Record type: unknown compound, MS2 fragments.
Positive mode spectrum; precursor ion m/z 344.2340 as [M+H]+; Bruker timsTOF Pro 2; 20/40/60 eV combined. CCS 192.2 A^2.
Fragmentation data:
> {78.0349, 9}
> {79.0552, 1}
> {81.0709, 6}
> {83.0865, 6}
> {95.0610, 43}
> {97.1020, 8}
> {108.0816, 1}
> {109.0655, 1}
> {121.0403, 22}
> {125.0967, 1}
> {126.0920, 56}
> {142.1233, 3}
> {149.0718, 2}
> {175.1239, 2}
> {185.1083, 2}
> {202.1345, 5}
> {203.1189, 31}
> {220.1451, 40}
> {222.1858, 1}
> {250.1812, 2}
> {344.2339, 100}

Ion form [M+H]+; neutral M computed as 344.2340 - 1.0073 = 343.2267.
A 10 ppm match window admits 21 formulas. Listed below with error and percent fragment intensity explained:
C17H30FN3O3 -1.2 ppm, 48%
C11H31FN7O2P +1.9 ppm, 40%
C20H29N3O2 +2.2 ppm, 90%
C13H26FN9O +6.7 ppm, 74%
C17H33N3O2S -7.6 ppm, 48%
With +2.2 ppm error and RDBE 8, C20H29N3O2 fits the fragments better than the alternatives.
With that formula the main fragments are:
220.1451 C12H18N3O+, loss of C8H12O
203.1189 C12H15N2O+, loss of C8H15NO
126.0920 C7H12NO+, loss of C13H18N2O
121.0403 C6H5N2O+, loss of C14H25NO
95.0610 C5H7N2+, loss of C15H23NO2
Name: 4-(2-cyclohexylacetamido)-N-(pyridin-3-yl)cyclohexane-1-carboxamide; Formula: C20H29N3O2; SMILES: O=C(CC1CCCCC1)NC1CCC(C(=O)Nc2cccnc2)CC1
